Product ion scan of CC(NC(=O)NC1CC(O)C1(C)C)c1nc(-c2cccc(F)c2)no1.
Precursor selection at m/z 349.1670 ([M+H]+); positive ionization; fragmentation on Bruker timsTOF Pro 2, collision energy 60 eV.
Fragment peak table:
>30%: m/z 95.030 [C6H4F+], 121.030, 137.052 [C7H6FN2+], 149.024
5-30%: m/z 65.038 [C5H5+], 75.024, 77.038 [C6H5+], 79.053 [C6H7+], 79.055, 80.050 [C5H6N+], 81.046, 81.069 [C6H9+], 110.041, 128.057, 163.030
Collision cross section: 186.7
